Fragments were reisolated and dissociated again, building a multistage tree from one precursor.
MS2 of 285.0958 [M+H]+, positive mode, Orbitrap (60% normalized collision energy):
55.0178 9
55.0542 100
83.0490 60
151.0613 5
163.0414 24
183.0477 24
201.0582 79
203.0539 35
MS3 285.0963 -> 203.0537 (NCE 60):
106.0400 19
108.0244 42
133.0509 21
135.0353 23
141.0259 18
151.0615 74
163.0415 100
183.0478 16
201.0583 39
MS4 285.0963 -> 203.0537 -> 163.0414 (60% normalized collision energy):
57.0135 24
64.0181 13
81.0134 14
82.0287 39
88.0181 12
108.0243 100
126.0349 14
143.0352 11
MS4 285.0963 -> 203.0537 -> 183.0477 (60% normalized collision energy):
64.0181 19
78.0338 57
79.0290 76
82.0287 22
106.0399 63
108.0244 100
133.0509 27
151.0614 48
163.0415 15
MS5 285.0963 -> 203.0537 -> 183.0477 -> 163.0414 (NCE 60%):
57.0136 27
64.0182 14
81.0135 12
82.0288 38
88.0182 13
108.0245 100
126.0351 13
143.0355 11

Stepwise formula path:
C12H12F3N4O+ -(C5H6O)-> C7H6F3N4+ -(F2H2)-> C7H4FN4+
C12H12F3N4O+ -(C5H6O)-> C7H6F3N4+ -(FH)-> C7H5F2N4+ -(FH)-> C7H4FN4+
{"formula": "C12H11F3N4O", "smiles": "CC1CC1C(=O)Nc1n[nH]c2nc(C(F)(F)F)ccc12"}
